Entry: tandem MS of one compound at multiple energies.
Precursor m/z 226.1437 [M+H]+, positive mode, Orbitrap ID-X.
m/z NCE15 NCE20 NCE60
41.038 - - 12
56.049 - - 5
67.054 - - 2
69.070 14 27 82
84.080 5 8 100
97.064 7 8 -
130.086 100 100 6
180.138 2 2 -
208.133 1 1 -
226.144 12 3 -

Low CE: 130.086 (C6H12NO2+) most intense. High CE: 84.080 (C5H10N+) most intense.
Determine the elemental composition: C12H19NO3. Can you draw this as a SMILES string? O=C(O)C1CCCCN1C(=O)C1CCCC1.
